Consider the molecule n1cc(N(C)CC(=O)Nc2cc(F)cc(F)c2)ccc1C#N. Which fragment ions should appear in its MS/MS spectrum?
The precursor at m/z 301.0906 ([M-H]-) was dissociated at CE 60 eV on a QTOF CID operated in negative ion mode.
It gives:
m/z 87.0115  12; 88.0194  34 [C6H2N-]; 103.0299  100 [C6H3N2-]; 104.0378  6 [C6H4N2-]; 108.0254  31 [C6H3FN-]; 116.0252  5 [C6H2N3-]; 128.0319  84 [C6H4F2N-]; 131.0495  5; 132.0567  13 [C7H6N3-]; 134.0057  3 [C7HFNO-]; 157.0286  18 [C8H3N3O-]; 168.0266  4 [C8H4F2NO-].
